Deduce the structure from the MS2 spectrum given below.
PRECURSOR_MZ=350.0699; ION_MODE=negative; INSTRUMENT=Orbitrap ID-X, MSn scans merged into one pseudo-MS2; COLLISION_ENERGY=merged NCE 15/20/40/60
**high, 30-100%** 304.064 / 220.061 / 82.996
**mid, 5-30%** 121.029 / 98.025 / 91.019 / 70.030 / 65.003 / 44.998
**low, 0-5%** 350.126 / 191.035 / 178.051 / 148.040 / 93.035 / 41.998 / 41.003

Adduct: [M+HCOO]-
Neutral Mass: 305.0722
Formula: C15H15NO4S
Groups: amide; alcohol; benzene ring; thiophene
Smiles: CC(O)(CNC(=O)c1ccc2c(c1)OCO2)c1cccs1
